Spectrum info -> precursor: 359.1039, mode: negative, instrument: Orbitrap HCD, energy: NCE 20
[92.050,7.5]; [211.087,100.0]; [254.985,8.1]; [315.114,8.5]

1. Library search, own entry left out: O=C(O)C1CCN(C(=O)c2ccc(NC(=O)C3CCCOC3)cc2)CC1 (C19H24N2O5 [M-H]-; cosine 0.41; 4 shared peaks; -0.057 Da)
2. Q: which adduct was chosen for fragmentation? [M-H]-
3. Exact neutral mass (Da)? 360.1110
4. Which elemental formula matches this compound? C21H16N2O4
5. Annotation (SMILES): c1ccc(NC(=O)c2ccccc2C(=O)O)c(C(=O)Nc2ccccc2)c1
